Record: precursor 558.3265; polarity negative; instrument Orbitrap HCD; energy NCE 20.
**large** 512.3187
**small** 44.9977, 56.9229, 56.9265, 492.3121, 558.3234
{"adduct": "[M+HCOO]-", "formula": "C29H41F2N5O", "fragments": "512.3187 C29H40F2N5O-; 492.3121 C29H39FN5O-", "smiles": "C1C2CCC(CC1n1c(C)nnc1C(C)C)N2CCC(NC(=O)C1CCC(F)(F)CC1)c1ccccc1", "name": "Maraviroc"}
